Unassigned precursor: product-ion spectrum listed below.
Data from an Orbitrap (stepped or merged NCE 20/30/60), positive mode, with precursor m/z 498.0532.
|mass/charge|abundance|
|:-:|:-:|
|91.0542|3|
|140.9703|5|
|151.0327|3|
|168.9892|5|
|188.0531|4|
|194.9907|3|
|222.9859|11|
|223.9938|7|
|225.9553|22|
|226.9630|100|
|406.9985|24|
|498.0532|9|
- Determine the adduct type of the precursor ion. [M]+
- Parent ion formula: C24H21ClN3OS3+
- Interpreted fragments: 406.9985 C17H14ClN3OS3+, 91.0542 C7H7+
- What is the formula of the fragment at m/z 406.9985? C17H14ClN3OS3+
- Anyone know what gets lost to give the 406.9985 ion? C7H7
- Which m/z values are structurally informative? 91.0542 = benzyl/tropylium
- What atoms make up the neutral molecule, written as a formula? C24H21ClN3OS3+
- What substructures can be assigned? aniline nitrogen; thioether; benzene ring; thiazole; aryl chloride
- What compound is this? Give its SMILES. CCn1c(=Cc2scc[n+]2Cc2ccccc2)sc(=C2Sc3cc(Cl)ccc3N2C)c1=O
